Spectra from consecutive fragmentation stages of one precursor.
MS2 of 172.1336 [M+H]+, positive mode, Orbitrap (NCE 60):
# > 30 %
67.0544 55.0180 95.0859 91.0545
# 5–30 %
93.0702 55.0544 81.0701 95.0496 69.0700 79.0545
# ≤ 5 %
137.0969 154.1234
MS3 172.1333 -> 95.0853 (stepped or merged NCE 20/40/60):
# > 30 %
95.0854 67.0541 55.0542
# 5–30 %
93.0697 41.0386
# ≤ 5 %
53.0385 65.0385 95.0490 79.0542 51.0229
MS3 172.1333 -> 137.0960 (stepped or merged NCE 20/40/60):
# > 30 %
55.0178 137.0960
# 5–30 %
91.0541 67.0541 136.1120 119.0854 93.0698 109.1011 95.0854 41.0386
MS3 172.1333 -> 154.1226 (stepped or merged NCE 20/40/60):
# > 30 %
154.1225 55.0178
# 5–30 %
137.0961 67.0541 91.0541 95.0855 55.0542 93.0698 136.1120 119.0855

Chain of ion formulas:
C9H18NO2+ -(C2H7NO2)-> C7H11+
C9H18NO2+ -(H5NO)-> C9H13O+
C9H18NO2+ -(H2O)-> C9H16NO+
FORMULA: C9H17NO2
CLASS: Organic acids and derivatives > Carboxylic acids and derivatives > Amino acids, peptides, and analogues
NAME: gabapentin
SMILES: C1CCCC(CN)(CC(=O)O)C1
